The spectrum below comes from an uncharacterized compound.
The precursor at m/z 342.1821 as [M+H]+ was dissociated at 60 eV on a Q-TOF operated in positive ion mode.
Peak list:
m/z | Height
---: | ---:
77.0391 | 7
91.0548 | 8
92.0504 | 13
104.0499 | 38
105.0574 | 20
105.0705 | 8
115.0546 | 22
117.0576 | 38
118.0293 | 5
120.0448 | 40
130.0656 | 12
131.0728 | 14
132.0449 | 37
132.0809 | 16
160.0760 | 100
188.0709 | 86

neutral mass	341.1739
precursor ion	C19H24N3O3+
fragments	160.0760 C10H10NO+, 132.0449 C8H6NO+, 120.0448 C7H6NO+, 117.0576 C8H7N+, 104.0499 C7H6N+
diagnostic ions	77.0391 = phenyl
formula	C19H23N3O3
rdbe	10
groups	lactam; benzene ring
smiles	C1CC(c2noc(-c3ccc(N4CCCC4=O)cc3)n2)CC(C)(C)O1
